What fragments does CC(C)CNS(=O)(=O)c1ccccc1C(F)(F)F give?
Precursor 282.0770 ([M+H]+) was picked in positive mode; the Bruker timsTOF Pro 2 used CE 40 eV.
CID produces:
Abundant (>30%): 102.034	130.041 | Less abundant (5-30%): 145.027 [C7H4F3+]	165.997 [C7H4NO2S+]	186.003 [C7H5FNO2S+] | Low abundance (<5%): 75.023 [C6H3+]	120.045	122.041
CCS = 152.0
